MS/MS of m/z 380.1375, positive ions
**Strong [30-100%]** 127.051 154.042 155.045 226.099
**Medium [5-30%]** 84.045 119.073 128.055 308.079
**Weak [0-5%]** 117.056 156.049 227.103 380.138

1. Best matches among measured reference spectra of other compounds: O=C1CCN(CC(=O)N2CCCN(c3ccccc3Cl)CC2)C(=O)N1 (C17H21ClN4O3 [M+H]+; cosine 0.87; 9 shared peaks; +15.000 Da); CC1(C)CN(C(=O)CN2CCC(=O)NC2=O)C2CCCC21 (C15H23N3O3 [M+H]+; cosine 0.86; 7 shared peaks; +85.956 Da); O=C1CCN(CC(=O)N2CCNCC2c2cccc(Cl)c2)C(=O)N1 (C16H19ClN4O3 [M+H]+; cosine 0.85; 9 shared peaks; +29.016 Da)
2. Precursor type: [M+H]+
3. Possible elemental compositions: C18H22ClN3O4 (+0.9 ppm), C11H24F2N3O7P (-4.7 ppm), C16H23F2NO5S (+9.8 ppm); 116 CHNOPSFCl formulas within 10 ppm
4. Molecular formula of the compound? C18H22ClN3O4
5. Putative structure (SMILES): CC1(C)COC(c2cccc(Cl)c2)CN1C(=O)CN1CCC(=O)NC1=O
6. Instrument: Bruker timsTOF Pro 2
7. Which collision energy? 20/40/60 eV combined
8. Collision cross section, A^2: 267.1
